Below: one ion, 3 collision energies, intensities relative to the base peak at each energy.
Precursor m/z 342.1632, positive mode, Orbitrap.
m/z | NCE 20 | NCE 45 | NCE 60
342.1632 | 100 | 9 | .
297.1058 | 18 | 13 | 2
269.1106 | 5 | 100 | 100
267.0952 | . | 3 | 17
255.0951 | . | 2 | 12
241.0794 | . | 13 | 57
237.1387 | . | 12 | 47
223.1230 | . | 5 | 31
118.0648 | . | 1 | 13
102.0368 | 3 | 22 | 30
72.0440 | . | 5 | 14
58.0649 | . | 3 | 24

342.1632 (C19H24N3OS+) rules the low-energy spectrum, and 269.1106 (C16H17N2S+) rules the high-energy one.
{"adduct": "[M+H]+", "fragments": "297.1058 C17H17N2OS+; 269.1106 C16H17N2S+; 267.0952 C16H15N2S+; 255.0951 C15H15N2S+; 241.0794 C14H13N2S+; 223.1230 C15H15N2+; 118.0648 C8H8N+; 102.0368 C4H8NS+", "formula": "C19H23N3OS", "smiles": "Cc1cccc(-c2nc3c(c(SCC(=O)N(C)C)n2)CCCC3)c1"}
